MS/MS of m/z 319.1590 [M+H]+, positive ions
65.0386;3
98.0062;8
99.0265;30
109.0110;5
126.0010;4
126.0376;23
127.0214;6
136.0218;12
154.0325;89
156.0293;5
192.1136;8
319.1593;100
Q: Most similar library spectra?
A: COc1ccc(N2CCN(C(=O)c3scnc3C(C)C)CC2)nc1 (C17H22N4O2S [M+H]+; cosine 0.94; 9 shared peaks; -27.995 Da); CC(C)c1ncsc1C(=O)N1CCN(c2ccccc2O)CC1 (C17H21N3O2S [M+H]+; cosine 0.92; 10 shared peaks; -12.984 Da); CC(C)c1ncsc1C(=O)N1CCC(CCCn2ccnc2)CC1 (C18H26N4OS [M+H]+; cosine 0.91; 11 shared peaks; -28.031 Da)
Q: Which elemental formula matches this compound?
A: C16H22N4OS
Q: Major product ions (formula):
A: 154.0325 C7H8NOS+, 136.0218 C7H6NS+, 126.0376 C6H8NS+
Q: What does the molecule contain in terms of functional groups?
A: amide; piperidine; imidazole; thiazole
Q: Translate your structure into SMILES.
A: CC(C)c1ncsc1C(=O)N1CCC(Cc2ncc[nH]2)CC1
Q: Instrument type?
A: Bruker timsTOF Pro 2
Q: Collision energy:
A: 20/40/60 eV combined
Q: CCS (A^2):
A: 174.9
